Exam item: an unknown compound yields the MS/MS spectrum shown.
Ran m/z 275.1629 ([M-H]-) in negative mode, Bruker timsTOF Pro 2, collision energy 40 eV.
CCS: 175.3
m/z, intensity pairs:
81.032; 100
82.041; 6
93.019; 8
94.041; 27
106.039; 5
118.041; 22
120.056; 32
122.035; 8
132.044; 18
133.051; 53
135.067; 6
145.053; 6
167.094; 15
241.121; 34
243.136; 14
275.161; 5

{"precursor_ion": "C13H19N6O-", "fragments": "243.136 C12H15N6-; 241.121 C12H13N6-; 167.094 C7H11N4O-; 133.051 C6H5N4-; 120.056 C6H6N3-; 118.041 C6H4N3-; 94.041 C4H4N3-; 81.032 C5H5O-", "formula": "C13H20N6O", "groups": "methoxy, tertiary amine, pyrrolidine, pyrazole", "smiles": "n1(CC)nccc1CN1CC(OC)CC1c1ncn[nH]1"}
